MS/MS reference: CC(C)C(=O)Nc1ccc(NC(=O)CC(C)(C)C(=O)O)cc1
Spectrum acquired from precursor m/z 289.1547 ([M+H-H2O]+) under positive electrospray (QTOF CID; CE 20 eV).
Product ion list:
ProductMz, int (%), Ion
107.0614, 18, C6H7N2+
177.1026, 29, C10H13N2O+
205.0969, 65, C11H13N2O2+
206.0949, 2, 
219.1503, 10, C13H19N2O+
261.1600, 100, C15H21N2O2+
289.1543, 33, C16H21N2O3+
CCS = 179.3
